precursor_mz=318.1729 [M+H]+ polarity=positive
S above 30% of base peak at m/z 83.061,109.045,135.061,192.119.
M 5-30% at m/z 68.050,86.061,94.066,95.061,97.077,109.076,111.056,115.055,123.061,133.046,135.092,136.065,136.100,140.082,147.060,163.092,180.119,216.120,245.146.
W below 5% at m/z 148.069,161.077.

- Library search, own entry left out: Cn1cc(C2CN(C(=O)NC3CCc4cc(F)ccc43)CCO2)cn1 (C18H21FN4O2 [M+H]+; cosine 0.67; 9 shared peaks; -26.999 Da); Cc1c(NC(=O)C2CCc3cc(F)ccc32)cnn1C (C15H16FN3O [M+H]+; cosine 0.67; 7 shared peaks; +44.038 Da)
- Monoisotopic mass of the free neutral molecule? 317.1652
- Candidate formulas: C16H20FN5O (+1.4 ppm), C16H28FNS2 (+2.8 ppm), C16H23N5S (-5.7 ppm), C11H26F2N3O3P (-7.4 ppm), C16H25F2NOS (+9.9 ppm); 25 CHNOPSFCl formulas within 10 ppm
- What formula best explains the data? C16H20FN5O
- For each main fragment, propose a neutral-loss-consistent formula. 192.119 C12H15FN+, 163.092 C11H12F+, 135.061 C9H8F+, 115.055 C9H7+, 109.045 C7H6F+
- How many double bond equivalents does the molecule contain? 9
- Proposed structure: NC(=O)Cn1cc(CN2CCCCC2c2ccc(F)cc2)nn1
- Name: 2-(4-{[2-(4-fluorophenyl)piperidin-1-yl]methyl}-1H-1,2,3-triazol-1-yl)acetamide
- Which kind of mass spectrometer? Bruker timsTOF Pro 2
- Collision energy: 40 eV
- Collision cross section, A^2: 174.3
